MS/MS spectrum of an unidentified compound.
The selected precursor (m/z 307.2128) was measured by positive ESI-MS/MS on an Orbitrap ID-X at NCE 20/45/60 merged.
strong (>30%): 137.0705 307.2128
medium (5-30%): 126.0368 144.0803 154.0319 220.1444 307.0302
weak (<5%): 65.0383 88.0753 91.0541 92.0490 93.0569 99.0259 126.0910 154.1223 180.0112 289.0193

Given [M+H]+, one obtains M = 307.2128 - 1.0073 = 306.2055 Da.
Exam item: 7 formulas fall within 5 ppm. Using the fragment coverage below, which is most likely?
C16H26N4O2 -0.2 ppm, 86%
C11H27ClN8 +2.6 ppm, 66%
C13H27FN4O3 -3.9 ppm, 11%
C9H23FN10O +4.9 ppm, 25%
m/z 126.0910 fits C7H12NO+ from C16H26N4O2 but has no sub-formula in C11H27ClN8.
Given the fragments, C16H26N4O2 is the most plausible formula (-0.2 ppm; RDBE 6).
Annotated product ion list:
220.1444 C12H18N3O+, loss of morpholine (C4H9NO)
137.0705 C7H9N2O+, loss of C9H18N2O
Compound: Cn1nc(C)c(C(=O)NCC2(N3CCOCC3)CCC2)c1C; Formula: C16H26N4O2
